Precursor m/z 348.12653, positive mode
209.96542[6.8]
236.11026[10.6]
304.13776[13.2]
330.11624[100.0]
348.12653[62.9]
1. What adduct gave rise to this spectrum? [M+H]+
2. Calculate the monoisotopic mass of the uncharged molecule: 347.1191
3. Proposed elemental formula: C18H21NO4S
4. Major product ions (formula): 330.11624 C18H20NO3S+, 304.13776 C17H22NO2S+, 236.11026 C13H18NOS+
5. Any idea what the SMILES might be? CC(C)(C)C1CCc2c(sc(NC(=O)c3ccco3)c2C(=O)O)C1
6. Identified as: CaCCinh-A01
7. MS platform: Orbitrap ID-X
8. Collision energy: 20% (normalized)
